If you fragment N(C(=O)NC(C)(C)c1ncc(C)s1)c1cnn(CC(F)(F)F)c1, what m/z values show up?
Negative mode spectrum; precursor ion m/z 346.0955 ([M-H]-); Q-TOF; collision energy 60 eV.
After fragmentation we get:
pic 67.028 intensité 8
pic 81.033 intensité 28
pic 81.975 intensité 7
pic 94.040 intensité 6
pic 97.020 intensité 100
pic 122.017 intensité 17
pic 122.998 intensité 12
pic 124.030 intensité 4
CCS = 182.1
